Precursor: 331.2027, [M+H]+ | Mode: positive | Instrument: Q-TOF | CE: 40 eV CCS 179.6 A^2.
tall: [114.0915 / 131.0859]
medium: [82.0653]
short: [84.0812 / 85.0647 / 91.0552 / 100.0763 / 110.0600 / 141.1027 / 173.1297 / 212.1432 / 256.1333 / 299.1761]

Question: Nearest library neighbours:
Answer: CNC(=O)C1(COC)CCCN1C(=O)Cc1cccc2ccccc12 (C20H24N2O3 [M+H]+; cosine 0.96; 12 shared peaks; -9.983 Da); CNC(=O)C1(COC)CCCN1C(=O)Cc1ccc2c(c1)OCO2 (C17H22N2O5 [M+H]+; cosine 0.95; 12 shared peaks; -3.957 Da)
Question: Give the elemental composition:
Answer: C19H26N2O3
Question: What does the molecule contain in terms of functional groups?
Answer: amide, methoxy, benzene ring, pyrrolidine
Question: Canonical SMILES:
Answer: CNC(=O)C1(COC)CCCN1C(=O)Cc1ccc2c(c1)CCC2
